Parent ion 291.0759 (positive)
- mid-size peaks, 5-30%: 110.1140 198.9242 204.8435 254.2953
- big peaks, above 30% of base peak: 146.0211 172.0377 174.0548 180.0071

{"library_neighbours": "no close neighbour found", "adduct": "[M+H]+", "formula": "C12H13F3N2OS", "groups": "amide; thioether; pyridine; trifluoromethyl", "smiles": "CC(Sc1ccc(C(F)(F)F)cn1)C(=O)NC1CC1", "name": "N-cyclopropyl-2-{[5-(trifluoromethyl)pyridin-2-yl]sulfanyl}propanamide", "instrument": "Bruker timsTOF Pro 2", "collision_energy": "60 eV"}
